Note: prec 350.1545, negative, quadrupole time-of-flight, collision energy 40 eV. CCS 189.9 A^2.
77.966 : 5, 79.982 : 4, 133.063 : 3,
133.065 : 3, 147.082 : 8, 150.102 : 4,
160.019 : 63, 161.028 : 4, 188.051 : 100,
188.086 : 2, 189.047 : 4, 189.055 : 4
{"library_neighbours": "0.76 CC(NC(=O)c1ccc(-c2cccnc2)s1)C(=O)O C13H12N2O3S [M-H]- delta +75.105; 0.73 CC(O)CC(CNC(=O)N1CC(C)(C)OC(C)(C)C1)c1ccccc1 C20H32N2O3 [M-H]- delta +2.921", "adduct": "[M-H]-", "candidate_formulas": "C17H25N3O3S (+0.3 ppm), C11H26N7O2PS (+3.3 ppm), C14H24ClF2N5O (-5.6 ppm), C11H25ClF3N5O2 (-8.9 ppm); 50 CHNOPSFCl formulas within 10 ppm", "formula": "C17H25N3O3S", "fragments": "160.019 C4H6N3O2S-, 147.082 C10H11O-, 79.982 H2NO2S-, 77.966 NO2S-", "smiles": "CCn1cc(S(=O)(=O)NCC(CC(C)O)c2ccccc2)nc1C"}
